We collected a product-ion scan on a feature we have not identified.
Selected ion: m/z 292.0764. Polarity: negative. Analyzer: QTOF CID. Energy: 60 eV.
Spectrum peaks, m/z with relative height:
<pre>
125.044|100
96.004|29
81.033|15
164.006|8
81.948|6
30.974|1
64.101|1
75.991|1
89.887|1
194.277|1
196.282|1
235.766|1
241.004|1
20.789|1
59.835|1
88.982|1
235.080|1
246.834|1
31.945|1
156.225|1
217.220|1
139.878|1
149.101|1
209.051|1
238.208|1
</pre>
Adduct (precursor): [M-H]-. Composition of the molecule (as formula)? C13H15N3O3S. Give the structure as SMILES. CCCc1ccc(C(=O)Nc2ccn(CC(=O)O)n2)s1.
